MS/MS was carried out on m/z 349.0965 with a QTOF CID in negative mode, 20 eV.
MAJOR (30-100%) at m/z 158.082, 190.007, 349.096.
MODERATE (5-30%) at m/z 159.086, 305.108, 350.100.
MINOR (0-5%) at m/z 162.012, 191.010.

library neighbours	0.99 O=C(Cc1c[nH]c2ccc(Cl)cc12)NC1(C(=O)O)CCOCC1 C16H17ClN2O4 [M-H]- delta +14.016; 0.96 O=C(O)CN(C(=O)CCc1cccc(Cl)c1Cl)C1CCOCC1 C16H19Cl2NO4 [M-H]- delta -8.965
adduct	[M-H]-
neutral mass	350.1033
formula	C17H19ClN2O4
fragments	305.108 C16H18ClN2O2-; 190.007 C10H5ClNO-; 158.082 C7H12NO3-
neutral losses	CO2 (carbon dioxide) to 305.108
smiles	O=C(Cc1c[nH]c2ccc(Cl)cc12)NC(C(=O)O)C1CCCOC1
